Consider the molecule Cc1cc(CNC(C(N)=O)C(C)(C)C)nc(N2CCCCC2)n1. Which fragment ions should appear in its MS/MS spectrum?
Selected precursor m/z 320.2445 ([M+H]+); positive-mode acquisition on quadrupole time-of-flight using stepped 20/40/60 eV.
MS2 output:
above 30% of base peak:
191.142 / 275.224 [C16H27N4+] / 320.245 [C17H30N5O+]
5-30%:
84.081 [C5H10N+] / 108.068 [C6H8N2+] / 123.080 / 162.103 [C9H12N3+] / 178.134 [C10H16N3+] / 190.135 [C11H16N3+] / 205.145 [C11H17N4+] / 206.153 / 207.160 [C11H19N4+]
below 5%:
96.068 [C5H8N2+] / 107.060 [C6H7N2+] / 122.072 [C6H8N3+] / 136.087 [C7H10N3+] / 148.088 [C8H10N3+] / 258.196 [C16H24N3+]
Collision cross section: 179.7
